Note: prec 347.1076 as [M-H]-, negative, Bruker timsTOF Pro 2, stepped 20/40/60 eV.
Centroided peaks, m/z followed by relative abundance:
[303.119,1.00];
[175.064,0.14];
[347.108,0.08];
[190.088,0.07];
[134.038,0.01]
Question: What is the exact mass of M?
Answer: 348.1144
Question: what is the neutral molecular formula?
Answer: C17H20N2O4S
Question: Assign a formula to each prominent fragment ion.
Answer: 303.119 C16H19N2O2S-, 190.088 C11H12NO2-, 175.064 C10H9NO2-
Question: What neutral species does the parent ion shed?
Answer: CO2 (carbon dioxide) to 303.119
Question: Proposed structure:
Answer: COc1ccc(C2CCCN2Cc2nc(C(=O)O)cs2)cc1OC
Question: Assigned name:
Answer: 2-{[2-(3,4-dimethoxyphenyl)pyrrolidin-1-yl]methyl}-1,3-thiazole-4-carboxylic acid
